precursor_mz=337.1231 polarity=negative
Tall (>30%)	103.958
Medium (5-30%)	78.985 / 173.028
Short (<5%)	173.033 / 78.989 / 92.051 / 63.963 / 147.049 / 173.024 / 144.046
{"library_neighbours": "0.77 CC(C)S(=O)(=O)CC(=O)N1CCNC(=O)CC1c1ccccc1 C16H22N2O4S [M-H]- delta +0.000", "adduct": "[M-H]-", "candidate_formulas": "C16H22N2O4S (+1.0 ppm), C13H23FN2O5S (-2.4 ppm), C18H24Cl2N2 (-3.8 ppm), C16H22F4OS (-7.0 ppm), C9H22F3N4O4P (-8.0 ppm); 66 CHNOPSFCl formulas within 10 ppm", "formula": "C16H22N2O4S", "smiles": "c1cccc(N(CCC(N)=O)C(=O)CS(=O)(=O)C2CCCC2)c1", "instrument": "Bruker timsTOF Pro 2", "collision_energy": "60 eV", "ccs": "182.1"}
